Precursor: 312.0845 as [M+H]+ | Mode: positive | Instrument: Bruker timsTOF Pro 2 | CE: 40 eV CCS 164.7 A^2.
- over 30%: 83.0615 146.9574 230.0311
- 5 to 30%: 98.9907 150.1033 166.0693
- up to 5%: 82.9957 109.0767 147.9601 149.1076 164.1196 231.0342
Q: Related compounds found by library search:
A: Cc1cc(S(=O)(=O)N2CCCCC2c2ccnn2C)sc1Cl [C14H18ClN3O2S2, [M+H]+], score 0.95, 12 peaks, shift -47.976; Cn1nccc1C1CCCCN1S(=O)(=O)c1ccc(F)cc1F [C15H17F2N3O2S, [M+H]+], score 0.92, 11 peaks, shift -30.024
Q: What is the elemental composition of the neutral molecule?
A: C13H17N3O2S2
Q: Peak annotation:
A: 230.0311 C9H12NO2S2+, 150.1033 C8H12N3+, 146.9574 C4H3O2S2+, 109.0767 C6H9N2+, 83.0615 C4H7N2+
Q: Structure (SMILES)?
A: C1CCCN(S(=O)(=O)c2cccs2)C1c1ccnn1C
Q: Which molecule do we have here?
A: 2-(1-methyl-1H-pyrazol-5-yl)-1-(thiophene-2-sulfonyl)piperidine
